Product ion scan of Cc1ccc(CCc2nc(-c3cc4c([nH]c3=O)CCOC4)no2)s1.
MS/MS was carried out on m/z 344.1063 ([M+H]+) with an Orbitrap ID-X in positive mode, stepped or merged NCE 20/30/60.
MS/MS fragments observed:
67.0539;0.024
92.0491;0.021
111.0259;0.582
162.0658;0.515
192.0765;1.000
344.1062;0.173
